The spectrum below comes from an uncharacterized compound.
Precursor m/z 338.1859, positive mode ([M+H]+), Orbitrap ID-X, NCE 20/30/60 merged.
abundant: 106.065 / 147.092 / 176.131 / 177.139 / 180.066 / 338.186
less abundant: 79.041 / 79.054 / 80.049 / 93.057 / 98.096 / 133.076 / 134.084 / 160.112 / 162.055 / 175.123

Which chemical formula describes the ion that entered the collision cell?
C20H24N3O2+
Determine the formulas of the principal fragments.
177.139 C11H17N2+; 176.131 C11H16N2+; 106.065 C7H8N+
Q: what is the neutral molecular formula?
C20H23N3O2
Rings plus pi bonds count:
11
Enter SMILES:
C1CCC(c2ccncc2)N(C(=O)c2ccc(C3CC3)[nH]c2=O)CC1
